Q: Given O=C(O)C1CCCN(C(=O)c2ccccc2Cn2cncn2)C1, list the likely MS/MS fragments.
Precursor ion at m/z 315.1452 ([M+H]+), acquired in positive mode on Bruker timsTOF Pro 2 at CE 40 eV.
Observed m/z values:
91.055	0.189
119.050	0.591
128.071	0.040
132.045	0.038
134.061	0.036
146.061	0.232
159.057	0.228
186.067	0.480
200.108	0.056
246.113	1.000
Collision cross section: 171.0
